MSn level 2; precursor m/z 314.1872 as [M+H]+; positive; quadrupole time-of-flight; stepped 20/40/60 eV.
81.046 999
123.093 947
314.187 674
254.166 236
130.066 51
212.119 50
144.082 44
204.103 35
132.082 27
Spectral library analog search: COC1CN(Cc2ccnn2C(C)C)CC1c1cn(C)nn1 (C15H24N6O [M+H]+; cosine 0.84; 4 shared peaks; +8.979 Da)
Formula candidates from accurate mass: C16H28NO3P (-2.4 ppm), C18H23N3O2 (+2.9 ppm), C17H28ClNO2 (-3.0 ppm), C8H21F2N9O2 (+4.1 ppm); 26 CHNOPSFCl formulas within 10 ppm
Molecular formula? C18H23N3O2
Which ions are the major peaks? 254.166 C16H20N3+; 123.093 C7H11N2+; 81.046 C4H5N2+
Ring/double-bond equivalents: 9
Substructures: ester, methoxy, aniline nitrogen, benzene ring, pyrazole
Which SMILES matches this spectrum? COC(=O)C1CCN(Cc2ccn(C(C)C)n2)c2ccccc21
